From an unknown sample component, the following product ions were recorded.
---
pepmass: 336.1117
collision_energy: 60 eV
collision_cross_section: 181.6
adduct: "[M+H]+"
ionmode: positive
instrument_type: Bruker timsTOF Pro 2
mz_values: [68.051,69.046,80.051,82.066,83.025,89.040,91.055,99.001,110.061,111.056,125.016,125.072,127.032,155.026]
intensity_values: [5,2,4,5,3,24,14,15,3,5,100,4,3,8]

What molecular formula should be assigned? C16H18ClN3O3. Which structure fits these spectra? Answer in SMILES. Cc1noc(C2CCN(C(=O)COc3cccc(Cl)c3C)C2)n1.
